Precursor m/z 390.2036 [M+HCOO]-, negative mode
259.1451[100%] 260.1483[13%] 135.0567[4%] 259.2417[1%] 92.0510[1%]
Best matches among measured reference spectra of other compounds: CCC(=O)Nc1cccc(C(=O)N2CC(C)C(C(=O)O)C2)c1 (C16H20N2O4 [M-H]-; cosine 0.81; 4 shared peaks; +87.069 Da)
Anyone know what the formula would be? C19H27N3O3
Product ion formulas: 259.1451 C15H19N2O2-, 135.0567 C7H7N2O-
Which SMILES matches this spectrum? CC(C)NC(=O)Nc1cccc(C(=O)NC2(C)CCOC2C2CC2)c1
Instrument: Bruker timsTOF Pro 2
CE: 40 eV
Collision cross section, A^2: 200.8
